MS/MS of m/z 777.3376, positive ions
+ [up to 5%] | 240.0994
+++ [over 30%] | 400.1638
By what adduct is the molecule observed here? [2M+Na]+. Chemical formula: C22H23N3O3. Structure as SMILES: Cc1cccc2c(=O)n(CCC(=O)Nc3cccc4c3OC(C)(C)C4)cnc12. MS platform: Bruker timsTOF Pro 2. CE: 60 eV. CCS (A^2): 270.8.
